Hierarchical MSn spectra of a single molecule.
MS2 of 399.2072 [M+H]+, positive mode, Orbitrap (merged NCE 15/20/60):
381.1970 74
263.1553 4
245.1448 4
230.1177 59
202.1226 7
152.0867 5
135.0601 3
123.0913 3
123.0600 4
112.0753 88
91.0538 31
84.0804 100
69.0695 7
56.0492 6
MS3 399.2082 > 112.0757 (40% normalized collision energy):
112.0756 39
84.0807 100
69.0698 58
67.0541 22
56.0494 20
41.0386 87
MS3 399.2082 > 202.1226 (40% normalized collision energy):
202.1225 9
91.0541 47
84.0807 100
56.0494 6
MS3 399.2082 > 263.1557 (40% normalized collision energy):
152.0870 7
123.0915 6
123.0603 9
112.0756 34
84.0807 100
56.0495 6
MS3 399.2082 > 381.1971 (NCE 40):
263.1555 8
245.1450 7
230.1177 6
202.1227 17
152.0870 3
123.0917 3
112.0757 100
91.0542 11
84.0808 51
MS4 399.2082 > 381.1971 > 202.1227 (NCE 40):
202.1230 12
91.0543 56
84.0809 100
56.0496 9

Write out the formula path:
C23H28FN2O3+ -(C17H18FNO2)-> C6H10NO+
C23H28FN2O3+ -(C10H12FNO2)-> C13H16NO+
C23H28FN2O3+ -(C8H8O2)-> C15H20FN2O+
C23H28FN2O3+ -(H2O)-> C23H26FN2O2+ -(C10H10FNO)-> C13H16NO+
{"formula": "C23H27FN2O3", "smiles": "CC(O)(CNC(=O)C1CCCN(C(=O)Cc2ccccc2)C1)c1ccc(F)cc1"}
